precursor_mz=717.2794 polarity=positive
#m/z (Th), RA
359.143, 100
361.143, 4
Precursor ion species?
[2M+H]+
Assigned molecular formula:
C19H22N2O3S
Parent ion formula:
C38H45N4O6S2+
Instrument:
Bruker timsTOF Pro 2
Which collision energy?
20 eV
Collision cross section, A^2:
267.3
